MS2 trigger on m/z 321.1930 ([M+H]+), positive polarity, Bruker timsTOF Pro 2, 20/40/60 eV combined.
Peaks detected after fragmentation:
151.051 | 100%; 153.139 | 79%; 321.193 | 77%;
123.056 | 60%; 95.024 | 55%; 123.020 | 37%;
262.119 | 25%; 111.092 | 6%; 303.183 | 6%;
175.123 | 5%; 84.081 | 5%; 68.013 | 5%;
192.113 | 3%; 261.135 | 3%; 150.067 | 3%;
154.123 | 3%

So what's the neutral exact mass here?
320.1848
Parent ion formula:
C16H25N4O3+
Which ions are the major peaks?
153.139 C9H17N2+, 151.051 C7H7N2O2+, 123.056 C6H7N2O+
Deduce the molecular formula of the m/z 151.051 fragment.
C7H7N2O2+
Neutral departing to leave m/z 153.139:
C7H8N2O3
What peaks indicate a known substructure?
84.081 = tetrahydropyridinium (piperidine type)
Neutral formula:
C16H24N4O3
Calculate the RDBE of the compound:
7
Functional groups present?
amide; piperidine
Q: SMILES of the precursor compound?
O(CC)c1cnc(C(=O)N2CCCC(C(=O)NCCC)C2)cn1
